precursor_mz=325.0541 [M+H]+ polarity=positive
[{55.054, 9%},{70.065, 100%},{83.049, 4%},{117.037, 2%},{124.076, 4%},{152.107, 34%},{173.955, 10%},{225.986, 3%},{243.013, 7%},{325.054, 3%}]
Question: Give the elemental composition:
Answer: C14H17BrN2O2
Question: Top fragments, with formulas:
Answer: 173.955 C5H5BrNO+; 152.107 C9H14NO+; 70.065 C4H8N+
Question: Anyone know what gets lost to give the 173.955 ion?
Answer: C9H13NO
Question: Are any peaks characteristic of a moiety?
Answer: 70.065 = pyrrolinium (proline/pyrrolidine immonium)
Question: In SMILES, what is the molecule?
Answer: O=C(C1CCC1)N1CCC(Oc2ccc(Br)cn2)C1
Question: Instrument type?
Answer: Orbitrap ID-X
Question: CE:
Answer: 30% (normalized)
